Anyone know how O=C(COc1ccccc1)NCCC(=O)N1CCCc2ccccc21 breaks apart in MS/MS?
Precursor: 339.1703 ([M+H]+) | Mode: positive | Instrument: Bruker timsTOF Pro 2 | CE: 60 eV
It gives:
(77.0383 945) <C6H5+>, (79.0543 394) <C6H7+>, (95.0486 49) <C6H7O+>, (106.0653 778) <C7H8N+>, (107.0495 1000) <C7H7O+>, (118.0655 29) <C8H8N+>, (132.0460 81) <C8H6NO+>, (132.0813 164) <C9H10N+>, (134.0959 162) <C9H12N+>, (146.0968 31) <C10H12N+>, (160.0747 130) <C10H10NO+>, (188.1094 33) <C12H14NO+>
Ion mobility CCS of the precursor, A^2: 188.2
